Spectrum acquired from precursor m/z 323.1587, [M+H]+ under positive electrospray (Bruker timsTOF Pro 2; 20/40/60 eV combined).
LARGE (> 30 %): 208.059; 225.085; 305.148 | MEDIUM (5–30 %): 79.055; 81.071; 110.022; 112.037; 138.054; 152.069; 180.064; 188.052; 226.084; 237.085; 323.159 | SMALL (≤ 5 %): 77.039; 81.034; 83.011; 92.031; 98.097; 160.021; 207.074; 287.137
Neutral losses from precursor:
H2O (water) to 305.148
Molecular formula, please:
C14H21F3N2O3
Substructures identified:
amide; lactam; alcohol; trifluoromethyl
What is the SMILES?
C1CCC(CNC(=O)C2CCCN(CC(F)(F)F)C2=O)C1O
Compound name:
N-{[(1S,2R)-2-hydroxycyclopentyl]methyl}-2-oxo-1-(2,2,2-trifluoroethyl)piperidine-3-carboxamide
